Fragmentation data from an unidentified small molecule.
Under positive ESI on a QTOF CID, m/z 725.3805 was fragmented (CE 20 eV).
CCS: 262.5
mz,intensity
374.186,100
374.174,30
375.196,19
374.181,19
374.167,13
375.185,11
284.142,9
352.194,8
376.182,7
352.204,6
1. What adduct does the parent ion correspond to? [2M+Na]+
2. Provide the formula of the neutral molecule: C21H25N3O2
3. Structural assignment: CC(Nc1ccc(N2CCCC2=O)cc1)C(=O)N(C)Cc1ccccc1
